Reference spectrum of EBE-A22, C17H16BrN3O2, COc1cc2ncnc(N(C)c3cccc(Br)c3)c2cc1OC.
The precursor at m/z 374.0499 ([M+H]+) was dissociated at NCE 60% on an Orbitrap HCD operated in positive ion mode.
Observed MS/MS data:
strong (over 30%) at m/z 330.024; 358.019.
medium (5 to 30%) at m/z 183.976; 204.076; 249.090; 250.098; 264.077; 278.093; 279.100; 300.013; 312.014; 313.022; 328.008; 329.017; 340.008; 344.003.
